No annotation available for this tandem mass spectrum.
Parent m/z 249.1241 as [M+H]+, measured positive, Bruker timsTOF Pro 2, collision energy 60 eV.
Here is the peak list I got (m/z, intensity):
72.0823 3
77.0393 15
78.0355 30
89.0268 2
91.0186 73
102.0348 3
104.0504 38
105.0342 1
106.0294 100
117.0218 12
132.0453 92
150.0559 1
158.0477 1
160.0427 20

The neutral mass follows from [M+H]+ as 249.1241 - 1.0073 = 248.1168 Da.
10 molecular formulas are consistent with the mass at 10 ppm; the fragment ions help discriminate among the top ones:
C10H17FN2O4 -1.7 ppm, 8%
C13H16N2O3 +2.9 ppm, 86%
C11H13FN6 -7.0 ppm, 15%
C7H17N6O2P +7.1 ppm, 28%
C8H16F4N2O2 +8.2 ppm, 8%
Taking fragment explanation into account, C13H16N2O3 ranks highest (+2.9 ppm; RDBE 7).
Which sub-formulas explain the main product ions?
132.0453 C8H6NO+, loss of C5H11NO2
117.0218 C7H3NO+, loss of C6H14NO2
104.0504 C7H6N+, loss of C6H11NO3
78.0355 C5H4N+, loss of C8H13NO3
77.0393 C6H5+, loss of C7H12N2O3; phenyl
Bond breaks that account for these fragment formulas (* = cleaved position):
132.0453 *c1cccc2oc(C)nc12
117.0218 *c1nc2c(*)cccc2o1
Confirmed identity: N-[(2R)-1-hydroxypropan-2-yl]-N,2-dimethyl-1,3-benzoxazole-4-carboxamide, C13H16N2O3, OCC(C)N(C)C(=O)c1cccc2oc(C)nc12
